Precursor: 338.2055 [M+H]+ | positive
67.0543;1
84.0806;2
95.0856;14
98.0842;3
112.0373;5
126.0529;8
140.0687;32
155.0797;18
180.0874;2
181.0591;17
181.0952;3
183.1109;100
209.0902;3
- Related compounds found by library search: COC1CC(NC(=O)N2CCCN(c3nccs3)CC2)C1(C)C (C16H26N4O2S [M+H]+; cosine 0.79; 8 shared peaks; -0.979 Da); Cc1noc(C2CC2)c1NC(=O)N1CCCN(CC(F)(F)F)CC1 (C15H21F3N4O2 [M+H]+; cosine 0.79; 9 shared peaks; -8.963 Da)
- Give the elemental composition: C15H26F3N3O2
- Which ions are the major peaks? 183.1109 C7H14F3N2+; 181.0591 C6H8F3N2O+; 155.0797 C5H10F3N2+; 140.0687 C5H9F3N+; 95.0856 C7H11+
- SMILES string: O=C(NC1CCCC1CCO)N1CCCN(CC(F)(F)F)CC1
- Which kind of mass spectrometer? Bruker timsTOF Pro 2
- Energy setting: 40 eV
- CCS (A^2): 171.3
